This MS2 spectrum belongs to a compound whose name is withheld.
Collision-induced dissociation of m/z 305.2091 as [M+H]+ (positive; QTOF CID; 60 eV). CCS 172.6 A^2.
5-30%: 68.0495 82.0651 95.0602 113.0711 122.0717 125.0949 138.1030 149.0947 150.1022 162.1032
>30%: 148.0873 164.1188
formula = C15H24N6O
smiles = CC(C)c1nc2n(n1)CC(NCc1nnc(C(C)C)o1)CC2
